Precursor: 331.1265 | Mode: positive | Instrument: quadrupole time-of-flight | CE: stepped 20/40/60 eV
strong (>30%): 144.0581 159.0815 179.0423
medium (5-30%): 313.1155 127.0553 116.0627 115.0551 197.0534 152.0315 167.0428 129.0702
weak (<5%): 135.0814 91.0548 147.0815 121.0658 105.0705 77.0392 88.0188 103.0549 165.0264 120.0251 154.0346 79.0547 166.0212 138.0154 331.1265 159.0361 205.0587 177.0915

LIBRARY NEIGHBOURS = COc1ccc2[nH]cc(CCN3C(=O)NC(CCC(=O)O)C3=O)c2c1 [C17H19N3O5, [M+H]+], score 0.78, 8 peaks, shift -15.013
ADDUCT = [M+H]+
FORMULA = C18H16F2N2O2
SMILES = COc1cccc(C2CC(O)CN2c2c(F)cc(C#N)cc2F)c1
